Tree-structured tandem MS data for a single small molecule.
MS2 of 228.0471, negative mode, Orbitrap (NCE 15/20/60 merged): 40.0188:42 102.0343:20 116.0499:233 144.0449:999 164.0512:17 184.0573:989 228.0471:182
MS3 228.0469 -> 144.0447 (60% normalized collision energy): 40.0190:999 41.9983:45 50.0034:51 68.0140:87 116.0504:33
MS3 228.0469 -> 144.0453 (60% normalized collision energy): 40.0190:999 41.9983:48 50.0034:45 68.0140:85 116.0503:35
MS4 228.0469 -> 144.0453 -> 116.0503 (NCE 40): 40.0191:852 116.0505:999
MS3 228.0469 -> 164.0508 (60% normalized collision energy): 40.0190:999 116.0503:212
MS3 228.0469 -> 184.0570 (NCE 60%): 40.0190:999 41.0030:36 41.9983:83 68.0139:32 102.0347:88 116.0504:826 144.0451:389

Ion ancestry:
C10H8F2NO3- -(CH2F2O2)-> C9H6NO- -(CO)-> C8H6N-
C10H8F2NO3- -(CHFO2)-> C9H7FNO-
C10H8F2NO3- -(CO2)-> C9H8F2NO-
Give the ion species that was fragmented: [M-H]-. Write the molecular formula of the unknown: C10H9F2NO3. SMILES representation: CC(=O)Nc1ccccc1C(F)(F)C(=O)O. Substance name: 2-(2-acetamidophenyl)-2,2-difluoroacetic acid.
